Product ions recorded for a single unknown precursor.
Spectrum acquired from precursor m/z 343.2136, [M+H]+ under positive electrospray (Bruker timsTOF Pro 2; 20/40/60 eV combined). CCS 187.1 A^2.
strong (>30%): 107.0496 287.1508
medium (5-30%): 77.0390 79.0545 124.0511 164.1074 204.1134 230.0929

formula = C19H26N4O2
name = 3-(1-tert-butyl-3-methyl-1H-pyrazol-5-yl)-1-cyclopropyl-1-[(3-hydroxyphenyl)methyl]urea
smiles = Cc1cc(NC(=O)N(Cc2cccc(O)c2)C2CC2)n(C(C)(C)C)n1
